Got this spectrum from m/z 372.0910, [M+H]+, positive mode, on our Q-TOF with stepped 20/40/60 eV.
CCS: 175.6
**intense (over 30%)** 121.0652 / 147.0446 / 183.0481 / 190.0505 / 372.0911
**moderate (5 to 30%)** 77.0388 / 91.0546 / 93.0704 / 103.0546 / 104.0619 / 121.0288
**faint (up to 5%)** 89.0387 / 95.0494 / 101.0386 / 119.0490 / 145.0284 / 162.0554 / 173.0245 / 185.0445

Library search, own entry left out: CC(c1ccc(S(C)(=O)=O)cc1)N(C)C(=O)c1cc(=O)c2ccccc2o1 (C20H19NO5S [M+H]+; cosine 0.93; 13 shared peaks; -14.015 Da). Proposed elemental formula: C19H17NO5S. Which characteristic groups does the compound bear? amide; sulfone; benzene ring. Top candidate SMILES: CC(NC(=O)c1cc(=O)c2ccccc2o1)c1ccc(S(C)(=O)=O)cc1. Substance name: N-[1-(4-methanesulfonylphenyl)ethyl]-4-oxo-4H-chromene-2-carboxamide.
